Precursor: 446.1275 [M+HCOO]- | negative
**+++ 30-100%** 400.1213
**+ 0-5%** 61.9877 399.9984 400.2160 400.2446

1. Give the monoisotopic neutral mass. 401.1288
2. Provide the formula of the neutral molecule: C22H16FN5O2
3. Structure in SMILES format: NC(=O)c1cc(NC(=O)c2cn(-c3ccccc3)nc2-c2ccncc2)ccc1F
4. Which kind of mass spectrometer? Orbitrap ID-X
5. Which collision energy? NCE 15%
